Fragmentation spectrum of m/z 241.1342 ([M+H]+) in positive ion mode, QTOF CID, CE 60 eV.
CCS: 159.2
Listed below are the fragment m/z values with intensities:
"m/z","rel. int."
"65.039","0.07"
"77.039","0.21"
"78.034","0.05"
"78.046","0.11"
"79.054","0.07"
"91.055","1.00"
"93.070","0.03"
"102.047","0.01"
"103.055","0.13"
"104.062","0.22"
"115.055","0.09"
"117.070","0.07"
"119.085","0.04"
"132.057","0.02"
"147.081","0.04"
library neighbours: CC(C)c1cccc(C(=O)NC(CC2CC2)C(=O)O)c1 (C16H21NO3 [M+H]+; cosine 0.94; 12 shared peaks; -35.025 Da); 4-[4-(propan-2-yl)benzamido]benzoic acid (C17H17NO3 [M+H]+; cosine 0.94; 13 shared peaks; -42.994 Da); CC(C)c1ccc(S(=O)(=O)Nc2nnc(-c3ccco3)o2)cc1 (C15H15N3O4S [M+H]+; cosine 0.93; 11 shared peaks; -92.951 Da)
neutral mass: 240.1263
formula: C15H16N2O
smiles: c1cc(C(=O)Nc2ccccn2)ccc1C(C)C
name: 4-(propan-2-yl)-N-(pyridin-2-yl)benzamide
